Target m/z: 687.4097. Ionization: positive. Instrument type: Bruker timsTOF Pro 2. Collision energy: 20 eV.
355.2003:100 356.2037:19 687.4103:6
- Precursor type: [2M+Na]+
- Which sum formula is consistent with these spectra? C19H28N2O3
- Peak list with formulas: 355.2003 C19H28N2NaO3+
